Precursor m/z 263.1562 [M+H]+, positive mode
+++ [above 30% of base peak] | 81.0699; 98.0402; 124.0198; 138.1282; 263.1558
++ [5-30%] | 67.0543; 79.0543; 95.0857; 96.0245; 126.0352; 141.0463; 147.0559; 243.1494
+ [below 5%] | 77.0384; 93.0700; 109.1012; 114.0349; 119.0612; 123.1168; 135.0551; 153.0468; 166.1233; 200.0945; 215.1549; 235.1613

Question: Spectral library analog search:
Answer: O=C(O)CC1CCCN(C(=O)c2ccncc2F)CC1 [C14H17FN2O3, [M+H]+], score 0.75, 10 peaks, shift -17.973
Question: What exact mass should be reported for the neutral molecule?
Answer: 262.1481
Question: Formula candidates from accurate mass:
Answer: C15H19FN2O (+3.0 ppm), C8H16F2N8 (+8.9 ppm), C10H22N4O2S (+9.8 ppm); 11 CHNOPSFCl formulas within 10 ppm
Question: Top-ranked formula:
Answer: C15H19FN2O
Question: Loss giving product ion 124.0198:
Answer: C9H17N
Question: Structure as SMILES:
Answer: O=C(c1ccncc1F)N1CCC2(CCCCC2)C1
Question: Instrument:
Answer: Bruker timsTOF Pro 2
Question: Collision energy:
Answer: 40 eV
Question: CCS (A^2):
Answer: 168.5
